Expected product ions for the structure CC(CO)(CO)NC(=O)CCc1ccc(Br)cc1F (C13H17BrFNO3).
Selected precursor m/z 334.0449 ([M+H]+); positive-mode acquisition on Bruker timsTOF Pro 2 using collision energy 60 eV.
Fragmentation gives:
tall, 30-100%: 108.0374,122.0531,186.9562
medium, 5-30%: 96.0364,102.0466,107.0296,121.0447
CCS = 162.9
